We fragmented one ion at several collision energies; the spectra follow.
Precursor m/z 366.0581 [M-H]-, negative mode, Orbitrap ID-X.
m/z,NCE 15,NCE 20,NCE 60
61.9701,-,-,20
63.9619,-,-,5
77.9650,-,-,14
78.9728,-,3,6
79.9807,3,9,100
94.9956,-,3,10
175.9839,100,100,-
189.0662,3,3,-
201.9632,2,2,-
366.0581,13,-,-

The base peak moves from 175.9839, C5H6NO2S2-, at the lowest energy to 79.9807, H2NO2S-, at the highest.
- Fragment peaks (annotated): 175.9839 C5H6NO2S2-, 79.9807 H2NO2S-, 77.9650 NO2S-, 61.9701 NOS-
- Predicted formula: C15H17N3O4S2
- Structure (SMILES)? N(C(=O)Cc1ccc(S(N)(=O)=O)s1)c1ccc(C(=O)NCC)cc1
